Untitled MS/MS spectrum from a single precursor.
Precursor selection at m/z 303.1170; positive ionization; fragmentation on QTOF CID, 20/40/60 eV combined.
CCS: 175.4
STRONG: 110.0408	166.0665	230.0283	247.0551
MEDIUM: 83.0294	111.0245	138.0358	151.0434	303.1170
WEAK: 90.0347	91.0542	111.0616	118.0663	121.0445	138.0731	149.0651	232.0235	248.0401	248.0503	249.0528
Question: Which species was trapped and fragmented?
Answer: [M+H]+
Question: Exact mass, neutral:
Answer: 302.1100
Question: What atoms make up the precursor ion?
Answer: C13H20FN2O3S+
Question: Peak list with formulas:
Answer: 247.0551 C9H12FN2O3S+; 230.0283 C9H9FNO3S+; 166.0665 C9H9FNO+; 138.0358 C7H5FNO+; 110.0408 C6H5FN+
Question: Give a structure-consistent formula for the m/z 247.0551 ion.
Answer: C9H12FN2O3S+
Question: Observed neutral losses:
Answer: C4H8 (butene) to 247.0551
Question: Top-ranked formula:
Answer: C13H19FN2O3S
Question: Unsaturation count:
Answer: 5
Question: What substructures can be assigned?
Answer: amide, sulfonamide, benzene ring, aryl fluoride
Question: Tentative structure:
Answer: Fc1ccc(NC(=O)CC)cc1S(=O)(=O)NC(C)(C)C
